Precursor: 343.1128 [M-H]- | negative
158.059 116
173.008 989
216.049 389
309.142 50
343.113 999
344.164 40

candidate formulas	C15H21FN2O4S (-1.5 ppm), C13H27Cl2N2O2P (+3.9 ppm), C14H24Cl2F2N2O (-9.6 ppm); 80 CHNOPSFCl formulas within 10 ppm
formula	C15H21FN2O4S
groups	sulfone; urea; benzene ring; aryl fluoride
smiles	CC(NC(=O)NC1CCOCC1)c1ccc(S(C)(=O)=O)c(F)c1
name	1-[1-(3-fluoro-4-methanesulfonylphenyl)ethyl]-3-(oxan-4-yl)urea
instrument	Bruker timsTOF Pro 2
collision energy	20 eV
ccs	183.6
